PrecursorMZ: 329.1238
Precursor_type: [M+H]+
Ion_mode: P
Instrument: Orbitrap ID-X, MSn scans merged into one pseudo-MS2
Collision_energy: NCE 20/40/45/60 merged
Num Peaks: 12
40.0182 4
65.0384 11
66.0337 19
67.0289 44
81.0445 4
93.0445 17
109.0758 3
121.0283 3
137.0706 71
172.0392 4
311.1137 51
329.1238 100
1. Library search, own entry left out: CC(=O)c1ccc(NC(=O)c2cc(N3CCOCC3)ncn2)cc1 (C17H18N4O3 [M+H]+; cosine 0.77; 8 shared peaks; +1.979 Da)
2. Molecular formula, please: C16H16N4O4
3. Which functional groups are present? amide, benzene ring, morpholine, pyrimidine
4. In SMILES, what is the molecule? O=C(Nc1ccc2c(c1)OCO2)c1cc(N2CCOCC2)ncn1
